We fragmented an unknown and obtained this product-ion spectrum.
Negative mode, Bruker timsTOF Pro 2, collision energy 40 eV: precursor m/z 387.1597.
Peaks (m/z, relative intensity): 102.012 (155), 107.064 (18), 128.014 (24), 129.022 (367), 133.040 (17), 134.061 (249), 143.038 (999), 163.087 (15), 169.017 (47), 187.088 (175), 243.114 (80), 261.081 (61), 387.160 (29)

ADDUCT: [M-H]-
FORMULA: C20H25ClN4O2
GROUPS: amide; benzene ring; piperidine; pyrazole; aryl chloride
SMILES: Cc1ccc(C(=O)N2CCC(NC(=O)Cn3nc(C)c(Cl)c3C)CC2)cc1
